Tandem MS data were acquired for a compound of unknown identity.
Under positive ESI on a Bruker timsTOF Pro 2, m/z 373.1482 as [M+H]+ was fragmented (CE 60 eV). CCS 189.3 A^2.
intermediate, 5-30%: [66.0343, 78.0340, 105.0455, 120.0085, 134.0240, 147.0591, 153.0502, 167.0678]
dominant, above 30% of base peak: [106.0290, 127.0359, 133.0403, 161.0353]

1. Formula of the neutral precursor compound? C19H18F2N4O2
2. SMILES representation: C(=O)(NC1CNCCC1c1ccc(F)c(F)c1)c1cnc2onc(C)c2c1
